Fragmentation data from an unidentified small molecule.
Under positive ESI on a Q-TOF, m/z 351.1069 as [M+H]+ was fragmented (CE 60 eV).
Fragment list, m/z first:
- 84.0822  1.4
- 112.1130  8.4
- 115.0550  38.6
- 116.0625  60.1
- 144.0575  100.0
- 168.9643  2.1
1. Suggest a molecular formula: C17H23BrN2O
2. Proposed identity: 1-{1-[2-(4-bromophenyl)cyclopropanecarbonyl]piperidin-3-yl}ethan-1-amine
3. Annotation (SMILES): CC(N)C1CCCN(C(=O)C2CC2c2ccc(Br)cc2)C1
